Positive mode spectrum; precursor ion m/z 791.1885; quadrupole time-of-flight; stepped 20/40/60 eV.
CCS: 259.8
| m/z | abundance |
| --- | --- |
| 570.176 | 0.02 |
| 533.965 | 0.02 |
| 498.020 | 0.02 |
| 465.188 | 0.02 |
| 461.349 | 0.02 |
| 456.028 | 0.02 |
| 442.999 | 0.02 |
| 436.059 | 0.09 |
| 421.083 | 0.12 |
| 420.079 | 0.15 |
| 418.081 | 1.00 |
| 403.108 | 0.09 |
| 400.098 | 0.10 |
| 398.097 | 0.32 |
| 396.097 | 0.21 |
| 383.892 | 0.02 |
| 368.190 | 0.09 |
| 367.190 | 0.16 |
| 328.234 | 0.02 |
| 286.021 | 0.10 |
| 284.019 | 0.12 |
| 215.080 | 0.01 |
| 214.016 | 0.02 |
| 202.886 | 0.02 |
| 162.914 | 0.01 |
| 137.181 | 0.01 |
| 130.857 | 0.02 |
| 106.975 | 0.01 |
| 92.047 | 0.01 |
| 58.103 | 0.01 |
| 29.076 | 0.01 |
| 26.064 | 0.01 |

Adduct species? [2M+H]+. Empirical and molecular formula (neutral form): C17H19Cl2N5O2. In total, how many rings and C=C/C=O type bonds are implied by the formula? 10. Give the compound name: 1-(3,4-dichlorobenzoyl)-N-methyl-N-[(4H-1,2,4-triazol-3-yl)methyl]piperidine-3-carboxamide. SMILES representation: CN(Cc1nnc[nH]1)C(=O)C1CCCN(C(=O)c2ccc(Cl)c(Cl)c2)C1.
